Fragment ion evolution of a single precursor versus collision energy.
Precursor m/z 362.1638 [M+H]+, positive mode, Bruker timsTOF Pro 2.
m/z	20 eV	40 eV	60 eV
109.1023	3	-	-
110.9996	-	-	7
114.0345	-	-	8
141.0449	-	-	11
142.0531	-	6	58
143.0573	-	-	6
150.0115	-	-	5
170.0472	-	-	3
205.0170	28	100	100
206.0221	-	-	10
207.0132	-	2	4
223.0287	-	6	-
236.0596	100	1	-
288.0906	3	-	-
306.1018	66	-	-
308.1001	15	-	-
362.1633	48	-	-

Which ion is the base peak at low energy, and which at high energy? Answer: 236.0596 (C11H11ClN3O+) and 205.0170 (C10H6ClN2O+), respectively.
Peak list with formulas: 306.1018 C15H17ClN3O2+, 236.0596 C11H11ClN3O+, 205.0170 C10H6ClN2O+, 142.0531 C9H6N2+, 141.0449 C9H5N2+
Give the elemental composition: C19H24ClN3O2
Output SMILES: CN(C(=O)c1ccn(-c2ccc(Cl)cc2)n1)C1CC(OC(C)(C)C)C1
